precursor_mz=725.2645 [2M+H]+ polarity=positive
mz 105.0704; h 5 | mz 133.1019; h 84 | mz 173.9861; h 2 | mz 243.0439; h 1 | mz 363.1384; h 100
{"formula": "C18H22N2O4S", "smiles": "CC(C)c1ccc(CN(C(=O)c2coc(S(N)(=O)=O)c2)C2CC2)cc1", "instrument": "Bruker timsTOF Pro 2", "collision_energy": "20/40/60 eV combined", "ccs": "261.1"}
